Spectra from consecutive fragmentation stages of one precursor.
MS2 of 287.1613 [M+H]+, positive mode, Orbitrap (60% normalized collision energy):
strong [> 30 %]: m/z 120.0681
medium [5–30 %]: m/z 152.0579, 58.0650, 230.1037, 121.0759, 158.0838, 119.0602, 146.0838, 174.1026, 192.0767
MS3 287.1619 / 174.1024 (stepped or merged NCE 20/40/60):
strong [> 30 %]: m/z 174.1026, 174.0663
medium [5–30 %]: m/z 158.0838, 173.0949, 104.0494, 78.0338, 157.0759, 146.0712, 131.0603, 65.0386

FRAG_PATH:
C14H19N6O+, minus C4H7N3O gives C10H12N3+
Q: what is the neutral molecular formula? C14H18N6O
Putative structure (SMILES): n1cc(NC(=O)c2ccnc(N3CCN(C)CC3)c2)c[nH]1
